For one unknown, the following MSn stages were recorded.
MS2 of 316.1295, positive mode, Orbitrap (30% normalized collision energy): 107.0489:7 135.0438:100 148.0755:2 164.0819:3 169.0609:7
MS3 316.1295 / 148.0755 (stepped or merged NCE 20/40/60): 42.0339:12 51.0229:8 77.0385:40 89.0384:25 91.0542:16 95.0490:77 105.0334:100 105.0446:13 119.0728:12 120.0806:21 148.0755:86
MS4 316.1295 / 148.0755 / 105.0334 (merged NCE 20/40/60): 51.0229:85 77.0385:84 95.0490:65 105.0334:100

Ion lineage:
C16H18N3O4+, minus C7H8N2O3 gives C9H10NO+, minus C2H5N gives C7H5O+
What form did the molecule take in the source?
[M+H]+
Candidate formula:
C16H17N3O4
Propose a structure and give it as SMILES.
Cc1n[nH]c(=O)c(C(=O)N(C)Cc2ccc(C(=O)O)cc2)c1C
